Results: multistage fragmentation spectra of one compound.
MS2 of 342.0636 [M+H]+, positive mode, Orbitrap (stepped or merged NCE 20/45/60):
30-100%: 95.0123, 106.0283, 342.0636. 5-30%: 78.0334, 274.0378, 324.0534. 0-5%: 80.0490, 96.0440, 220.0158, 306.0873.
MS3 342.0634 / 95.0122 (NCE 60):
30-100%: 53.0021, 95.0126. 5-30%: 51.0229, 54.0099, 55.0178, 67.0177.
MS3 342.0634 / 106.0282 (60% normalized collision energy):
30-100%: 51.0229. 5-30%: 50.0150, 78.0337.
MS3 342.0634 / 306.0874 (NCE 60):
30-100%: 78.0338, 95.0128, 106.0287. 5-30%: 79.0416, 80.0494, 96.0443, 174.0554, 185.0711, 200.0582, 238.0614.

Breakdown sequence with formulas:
C17H13ClN3O3+, minus C12H10ClN3O gives C5H3O2+
C17H13ClN3O3+, minus C11H9ClN2O2 gives C6H4NO+
C17H13ClN3O3+, minus ClH gives C17H12N3O3+
Elemental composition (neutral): C17H12ClN3O3. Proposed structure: O=C(Nc1ccc(NC(=O)c2ccco2)c(Cl)c1)c1cccnc1.
